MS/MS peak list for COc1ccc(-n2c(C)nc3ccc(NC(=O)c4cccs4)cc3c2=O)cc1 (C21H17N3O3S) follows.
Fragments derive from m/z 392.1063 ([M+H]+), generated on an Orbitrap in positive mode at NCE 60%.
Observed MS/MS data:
Product m/z,Relative,Ion
95.049,5,C6H7O+
110.990,21,C5H3OS+
135.055,4,
148.075,100,
283.108,5,
308.103,8,C17H14N3O3+
377.083,4,C20H15N3O3S+
392.106,10,C21H18N3O3S+
